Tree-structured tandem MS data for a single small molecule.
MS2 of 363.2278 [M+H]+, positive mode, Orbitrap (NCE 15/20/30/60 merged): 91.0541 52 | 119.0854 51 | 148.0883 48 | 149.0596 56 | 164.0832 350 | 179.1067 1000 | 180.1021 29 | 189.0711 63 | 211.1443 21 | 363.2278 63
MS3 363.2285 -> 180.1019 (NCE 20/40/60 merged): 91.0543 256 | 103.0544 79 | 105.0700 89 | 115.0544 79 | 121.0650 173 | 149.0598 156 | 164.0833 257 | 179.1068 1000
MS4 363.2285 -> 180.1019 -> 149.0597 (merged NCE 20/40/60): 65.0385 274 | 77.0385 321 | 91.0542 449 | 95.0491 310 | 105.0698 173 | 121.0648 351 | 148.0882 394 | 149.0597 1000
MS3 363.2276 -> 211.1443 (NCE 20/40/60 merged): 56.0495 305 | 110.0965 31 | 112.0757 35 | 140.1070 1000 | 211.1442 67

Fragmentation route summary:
C20H31N2O4+ -(C10H17NO2)-> C10H14NO2+ -(CH5N)-> C9H9O2+
C20H31N2O4+ -(C9H12O2)-> C11H19N2O2+
Question: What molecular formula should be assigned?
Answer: C20H30N2O4
Question: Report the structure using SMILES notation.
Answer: COc1cc(C)c(C(C)NC(=O)CN2CCOC3(CCC3)C2)cc1OC
Question: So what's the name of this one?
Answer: N-[1-(4,5-dimethoxy-2-methylphenyl)ethyl]-2-{5-oxa-8-azaspiro[3.5]nonan-8-yl}acetamide
